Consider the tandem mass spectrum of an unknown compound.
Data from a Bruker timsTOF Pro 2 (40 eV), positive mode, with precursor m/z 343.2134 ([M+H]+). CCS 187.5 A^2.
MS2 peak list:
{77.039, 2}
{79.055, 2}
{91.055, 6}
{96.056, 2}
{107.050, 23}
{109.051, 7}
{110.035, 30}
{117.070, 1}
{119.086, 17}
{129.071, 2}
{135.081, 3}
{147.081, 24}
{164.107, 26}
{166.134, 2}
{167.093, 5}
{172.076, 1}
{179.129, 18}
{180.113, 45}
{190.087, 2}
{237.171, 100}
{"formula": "C19H26N4O2", "smiles": "CC(C)CCn1ccc(NC(=O)N2Cc3ccccc3OCC2C)n1", "name": "3-methyl-N-[1-(3-methylbutyl)-1H-pyrazol-3-yl]-2,3,4,5-tetrahydro-1,4-benzoxazepine-4-carboxamide"}
